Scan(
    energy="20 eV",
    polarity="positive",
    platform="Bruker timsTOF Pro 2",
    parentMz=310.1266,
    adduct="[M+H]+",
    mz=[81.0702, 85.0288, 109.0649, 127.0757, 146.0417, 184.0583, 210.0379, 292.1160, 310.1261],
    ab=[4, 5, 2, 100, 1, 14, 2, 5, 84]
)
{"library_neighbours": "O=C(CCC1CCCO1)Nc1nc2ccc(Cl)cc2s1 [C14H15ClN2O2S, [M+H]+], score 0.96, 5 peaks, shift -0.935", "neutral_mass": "309.1188", "formula": "C13H18F3NO4", "smiles": "O=C(CCC1CCCO1)N1CCC(C(=O)O)(C(F)(F)F)C1"}
